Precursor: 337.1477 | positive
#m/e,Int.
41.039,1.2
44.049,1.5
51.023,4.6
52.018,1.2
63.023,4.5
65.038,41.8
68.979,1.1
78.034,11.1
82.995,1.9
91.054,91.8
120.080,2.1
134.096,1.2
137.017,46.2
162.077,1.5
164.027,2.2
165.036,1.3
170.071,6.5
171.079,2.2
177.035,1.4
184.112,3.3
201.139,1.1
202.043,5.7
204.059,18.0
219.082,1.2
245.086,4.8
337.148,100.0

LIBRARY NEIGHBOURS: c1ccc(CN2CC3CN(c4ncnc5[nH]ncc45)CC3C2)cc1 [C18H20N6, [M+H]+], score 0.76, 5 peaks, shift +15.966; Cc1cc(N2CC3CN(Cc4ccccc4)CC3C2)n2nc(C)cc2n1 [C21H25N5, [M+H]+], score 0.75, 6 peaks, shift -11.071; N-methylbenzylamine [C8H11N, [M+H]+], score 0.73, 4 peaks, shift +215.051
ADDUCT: [M+H]+
CANDIDATE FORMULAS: C11H16N10O3 (-0.8 ppm), C19H20N4S (-1.3 ppm), C21H21ClN2 (+3.3 ppm), C16H26F2OS2 (+3.3 ppm); 26 CHNOPSFCl formulas within 5 ppm
FORMULA: C19H20N4S
FRAGMENTS: 245.086 C12H13N4S+, 204.059 C10H10N3S+, 202.043 C10H8N3S+, 137.017 C6H5N2S+, 91.054 C7H7+, 65.038 C5H5+, 63.023 C5H3+, 51.023 C4H3+
DIAGNOSTIC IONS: 91.054 = benzyl/tropylium
RDBE: 12
SMILES: c1ccc(CN2CC3CN(c4nc5cnccc5s4)CC3C2)cc1
INSTRUMENT: Orbitrap ID-X, MSn scans merged into one pseudo-MS2
COLLISION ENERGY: stepped or merged NCE 20/40/45/60
